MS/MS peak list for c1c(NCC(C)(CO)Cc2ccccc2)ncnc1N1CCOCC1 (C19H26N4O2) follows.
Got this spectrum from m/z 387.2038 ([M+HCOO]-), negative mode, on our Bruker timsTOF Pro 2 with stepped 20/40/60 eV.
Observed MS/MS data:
110.0353 [7]
135.0675 [3] <C6H7N4->
147.0818 [7] <C10H11O->
149.0826 [2] <C7H9N4->
179.0937 [33] <C8H11N4O->
341.1978 [100] <C19H25N4O2->
Collision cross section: 199.8
